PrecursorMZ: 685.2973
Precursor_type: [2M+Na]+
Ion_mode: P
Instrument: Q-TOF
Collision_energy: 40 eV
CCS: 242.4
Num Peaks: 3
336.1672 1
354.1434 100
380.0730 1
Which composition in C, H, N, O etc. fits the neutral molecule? C17H21N3O4. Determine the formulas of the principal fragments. 354.1434 C17H21N3NaO4+.
